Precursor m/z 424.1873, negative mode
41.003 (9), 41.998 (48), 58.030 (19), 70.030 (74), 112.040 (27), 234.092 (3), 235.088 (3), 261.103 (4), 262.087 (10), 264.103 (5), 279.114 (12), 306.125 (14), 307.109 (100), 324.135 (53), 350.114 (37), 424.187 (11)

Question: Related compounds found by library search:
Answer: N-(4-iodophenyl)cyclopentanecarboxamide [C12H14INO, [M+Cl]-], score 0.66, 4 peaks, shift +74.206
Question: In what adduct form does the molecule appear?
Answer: [M-H]-
Question: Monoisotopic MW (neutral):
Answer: 425.1951
Question: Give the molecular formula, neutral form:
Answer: C23H27N3O5
Question: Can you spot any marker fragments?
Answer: 41.998 = cyanate
Question: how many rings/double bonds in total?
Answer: 12
Question: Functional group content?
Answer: lactam; imide; carbamate; benzene ring; alkyne
Question: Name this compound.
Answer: tert-Butyl (5-(2-(2,6-dioxopiperidin-3-yl)-1-oxoisoindolin-4-yl)pent-4-yn-1-yl)carbamate
Question: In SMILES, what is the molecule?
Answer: CC(C)(C)OC(=O)NCCCC#Cc1cccc2c1CN(C1CCC(=O)NC1=O)C2=O
Question: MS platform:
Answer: Orbitrap ID-X, MSn scans merged into one pseudo-MS2
Question: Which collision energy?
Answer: stepped or merged NCE 20/30/40/60
